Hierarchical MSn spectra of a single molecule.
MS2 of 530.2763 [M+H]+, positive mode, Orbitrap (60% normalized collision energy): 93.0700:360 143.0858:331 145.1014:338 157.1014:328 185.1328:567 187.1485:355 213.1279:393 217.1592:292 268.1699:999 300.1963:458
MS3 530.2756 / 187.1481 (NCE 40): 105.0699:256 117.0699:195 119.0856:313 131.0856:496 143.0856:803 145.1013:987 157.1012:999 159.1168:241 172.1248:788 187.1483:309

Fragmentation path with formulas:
C29H40NO8+, minus C15H21NO8 gives C14H19+
{"formula": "C29H39NO8", "class": "Amino acids, peptides, and analogues", "smiles": "CC=CC=CC=CC(=O)OC1C(OC)C2=C(C(=O)N(C(CCC(=O)O)C(=O)O)C2)C2(C)CCCC(C)(C)C12"}
